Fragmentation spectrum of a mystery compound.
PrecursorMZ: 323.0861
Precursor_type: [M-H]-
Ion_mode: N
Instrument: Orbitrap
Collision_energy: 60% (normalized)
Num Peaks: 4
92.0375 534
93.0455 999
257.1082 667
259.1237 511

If [M-H]- is correct, the neutral compound is 323.0861 + 1.0073 = 324.0934 Da.
Formula: C18H16N2O2S, +0.4 ppm, RDBE 12 (one of 37 candidates at 5 ppm).
Breaking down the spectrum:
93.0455 C5H5N2-, loss of C13H10O2S
92.0375 C5H4N2-, loss of C13H11O2S
Fragment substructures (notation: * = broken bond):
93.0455 *Nc1cccnc1
92.0375 *Nc1cccnc1
With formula C18H16N2O2S, the structure that explains the spectrum is c1(-c2ccc(S(=O)(=O)Nc3cccnc3)cc2)ccc(C)cc1.
